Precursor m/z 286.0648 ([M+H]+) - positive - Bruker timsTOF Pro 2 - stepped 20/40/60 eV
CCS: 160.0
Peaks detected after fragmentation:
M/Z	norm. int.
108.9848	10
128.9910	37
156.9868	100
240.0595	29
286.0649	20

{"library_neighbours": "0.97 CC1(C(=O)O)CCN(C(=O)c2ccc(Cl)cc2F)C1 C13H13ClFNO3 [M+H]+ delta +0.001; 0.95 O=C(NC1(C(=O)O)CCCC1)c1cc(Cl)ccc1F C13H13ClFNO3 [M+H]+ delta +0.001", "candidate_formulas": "C12H5F2N7 (+0.3 ppm), C13H13ClFNO3 (+2.5 ppm), C16H12ClNO2 (+6.6 ppm), C6H16ClN7S2 (-7.7 ppm); 42 CHNOPSFCl formulas within 10 ppm", "formula": "C13H13ClFNO3", "neutral_losses": "CH2O2 (formic acid (or H2O + CO)) to 240.0595", "smiles": "CC1(C(=O)O)CCN(C(=O)c2cc(Cl)ccc2F)C1", "name": "1-(5-chloro-2-fluorobenzoyl)-3-methylpyrrolidine-3-carboxylic acid"}
